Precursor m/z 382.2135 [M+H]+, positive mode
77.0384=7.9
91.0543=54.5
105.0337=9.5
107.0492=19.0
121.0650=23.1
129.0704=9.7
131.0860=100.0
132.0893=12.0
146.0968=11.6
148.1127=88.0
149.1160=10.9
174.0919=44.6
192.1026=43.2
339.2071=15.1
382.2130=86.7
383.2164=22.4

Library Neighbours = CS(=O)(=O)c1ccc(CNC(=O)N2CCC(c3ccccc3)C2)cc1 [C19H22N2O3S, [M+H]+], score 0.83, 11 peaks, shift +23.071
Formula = C22H27N3O3
Precursor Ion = C22H28N3O3+
Fragments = 148.1127 C10H14N+, 131.0860 C10H11+, 91.0543 C7H7+
Diagnostic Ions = 91.0543 = benzyl/tropylium; 77.0384 = phenyl
Groups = amide; urea; benzene ring; pyrrolidine
Smiles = CCNC(=O)COc1cccc(CNC(=O)N2CCC(c3ccccc3)C2)c1
Name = N-({3-[(ethylcarbamoyl)methoxy]phenyl}methyl)-3-phenylpyrrolidine-1-carboxamide
Instrument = Bruker timsTOF Pro 2
Collision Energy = stepped 20/40/60 eV
Ccs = 189.2
